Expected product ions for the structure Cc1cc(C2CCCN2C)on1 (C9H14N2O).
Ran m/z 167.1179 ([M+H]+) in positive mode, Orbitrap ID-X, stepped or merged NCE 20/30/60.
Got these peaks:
41.0385; 58 "C3H5+",
42.0338; 89 "C2H4N+",
44.0494; 126 "C2H6N+",
53.0385; 102 "C4H5+",
55.0177; 46,
65.0384; 96 "C5H5+",
67.0540; 329 "C5H7+",
70.0649; 65 "C4H8N+",
82.0285; 400 "C4H4NO+",
82.0649; 52 "C5H8N+",
84.0806; 931 "C5H10N+",
95.0489; 114 "C6H7O+",
108.0806; 87 "C7H10N+",
110.0599; 61 "C6H8NO+",
124.0756; 86 "C7H10NO+",
167.1182; 999 "C9H15N2O+"
